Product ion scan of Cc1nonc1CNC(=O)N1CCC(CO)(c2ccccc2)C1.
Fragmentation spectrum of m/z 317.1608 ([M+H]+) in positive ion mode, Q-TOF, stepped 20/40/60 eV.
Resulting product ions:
91.055 100
115.055 13
127.055 7
128.063 41
131.086 11
143.086 67
158.097 33
160.113 28
178.123 8
186.092 27
204.102 32
317.161 9
Ion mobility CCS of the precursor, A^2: 175.7
